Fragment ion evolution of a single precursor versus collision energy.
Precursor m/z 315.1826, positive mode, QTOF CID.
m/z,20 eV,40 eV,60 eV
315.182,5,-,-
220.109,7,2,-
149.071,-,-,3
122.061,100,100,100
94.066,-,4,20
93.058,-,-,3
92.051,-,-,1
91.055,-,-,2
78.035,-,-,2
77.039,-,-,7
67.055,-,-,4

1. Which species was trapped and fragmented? [M+H]+
2. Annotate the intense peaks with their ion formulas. 122.061 C7H8NO+, 94.066 C6H8N+
3. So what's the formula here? C17H22N4O2
4. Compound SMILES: Cc1nnc(C2CC23CCN(C(=O)c2ccc(C)n2C)CC3)o1
5. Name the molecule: 6-(1,5-dimethyl-1H-pyrrole-2-carbonyl)-1-(5-methyl-1,3,4-oxadiazol-2-yl)-6-azaspiro[2.5]octane
